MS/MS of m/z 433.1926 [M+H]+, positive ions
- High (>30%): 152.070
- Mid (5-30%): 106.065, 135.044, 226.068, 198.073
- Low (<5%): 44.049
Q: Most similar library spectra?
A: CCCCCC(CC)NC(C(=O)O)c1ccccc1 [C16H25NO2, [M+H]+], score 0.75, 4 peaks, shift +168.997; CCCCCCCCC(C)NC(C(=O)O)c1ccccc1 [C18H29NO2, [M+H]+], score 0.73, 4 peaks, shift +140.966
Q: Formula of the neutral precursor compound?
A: C23H26F2N2O4
Q: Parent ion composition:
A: C23H27F2N2O4+
Q: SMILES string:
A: C(NC(=O)C(C)NC(=O)Cc1cc(F)cc(F)c1)(C(=O)OC(C)(C)C)c1ccccc1
Q: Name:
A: dapt
Q: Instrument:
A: Orbitrap ID-X
Q: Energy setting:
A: 20% (normalized)
